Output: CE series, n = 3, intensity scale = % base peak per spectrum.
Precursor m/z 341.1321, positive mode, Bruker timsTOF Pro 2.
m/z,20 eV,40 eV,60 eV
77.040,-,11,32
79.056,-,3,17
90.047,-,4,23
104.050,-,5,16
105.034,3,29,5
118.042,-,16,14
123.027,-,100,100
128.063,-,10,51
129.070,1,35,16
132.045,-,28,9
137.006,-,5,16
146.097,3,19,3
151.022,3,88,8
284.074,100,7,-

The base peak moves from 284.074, C16H14NO2S+, at the lowest energy to 123.027, C7H7S+, at the highest.
ADDUCT	[M+H]+
FRAGMENTS	284.074 C16H14NO2S+; 151.022 C8H7OS+; 146.097 C10H12N+; 137.006 C7H5OS+; 132.045 C8H6NO+; 123.027 C7H7S+; 118.042 C8H6O+; 105.034 C7H5O+
FORMULA	C19H20N2O2S
SMILES	O=C(NC1CC1)c1ccc(CNC(=O)c2sccc2C2CC2)cc1
